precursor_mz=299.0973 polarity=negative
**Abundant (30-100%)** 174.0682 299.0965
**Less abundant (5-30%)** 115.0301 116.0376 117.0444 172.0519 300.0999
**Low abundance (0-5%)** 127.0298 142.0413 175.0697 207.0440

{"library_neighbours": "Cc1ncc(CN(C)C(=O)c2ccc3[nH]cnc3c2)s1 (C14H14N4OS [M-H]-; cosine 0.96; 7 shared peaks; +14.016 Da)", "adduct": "[M-H]-", "formula": "C15H16N4OS", "smiles": "CCc1ncc(CN(C)C(=O)c2ccc3[nH]cnc3c2)s1", "instrument": "Bruker timsTOF Pro 2", "collision_energy": "stepped 20/40/60 eV", "ccs": "185.6"}
